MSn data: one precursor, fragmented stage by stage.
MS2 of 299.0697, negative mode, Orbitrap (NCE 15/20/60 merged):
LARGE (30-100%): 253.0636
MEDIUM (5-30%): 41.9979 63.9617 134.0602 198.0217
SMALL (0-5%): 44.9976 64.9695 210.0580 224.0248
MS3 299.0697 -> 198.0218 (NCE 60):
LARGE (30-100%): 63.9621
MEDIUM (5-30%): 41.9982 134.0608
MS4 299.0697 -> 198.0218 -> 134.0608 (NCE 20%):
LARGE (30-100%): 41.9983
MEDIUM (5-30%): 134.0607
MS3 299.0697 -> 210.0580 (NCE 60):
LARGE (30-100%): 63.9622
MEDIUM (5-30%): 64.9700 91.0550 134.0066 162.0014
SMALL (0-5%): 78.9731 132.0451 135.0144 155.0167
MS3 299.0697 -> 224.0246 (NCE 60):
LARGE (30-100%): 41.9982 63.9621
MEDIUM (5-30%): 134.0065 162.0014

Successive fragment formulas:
C12H15N2O5S- -(C4H7NO2)-> C8H8NO3S- -(O2S)-> C8H8NO-
C12H15N2O5S- -(C2H3NO3)-> C10H12NO2S-
C12H15N2O5S- -(C3H7O2)-> C9H8N2O3S-
Identify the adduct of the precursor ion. [M+HCOO]-
What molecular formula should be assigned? C11H14N2O3S
Tentative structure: Cc1ccc(S(=O)(=O)NC2CC2)cc1C(N)=O
